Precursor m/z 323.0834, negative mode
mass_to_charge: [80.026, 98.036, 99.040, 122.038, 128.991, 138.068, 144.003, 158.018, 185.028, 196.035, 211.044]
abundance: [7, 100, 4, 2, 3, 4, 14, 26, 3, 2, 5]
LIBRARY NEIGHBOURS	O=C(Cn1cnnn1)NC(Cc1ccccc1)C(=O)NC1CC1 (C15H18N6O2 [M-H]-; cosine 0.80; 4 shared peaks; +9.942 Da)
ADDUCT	[M-H]-
NEUTRAL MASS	324.0902
CANDIDATE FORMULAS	C13H14ClFN6O (+1.6 ppm), C13H13F5N2O2 (+3.0 ppm), C16H12F4N2O (+6.5 ppm), C17H18ClFO3 (-6.7 ppm); 74 CHNOPSFCl formulas within 10 ppm
FORMULA	C13H14ClFN6O
PRECURSOR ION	C13H13ClFN6O-
FRAGMENTS	211.044 C10H9ClFN2-; 158.018 C7H6ClFN-; 144.003 C6H4ClFN-
SMILES	O=C(Cn1cnnn1)NC1CCN(c2ccc(Cl)c(F)c2)C1
INSTRUMENT	Bruker timsTOF Pro 2
COLLISION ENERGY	40 eV
CCS	185.1
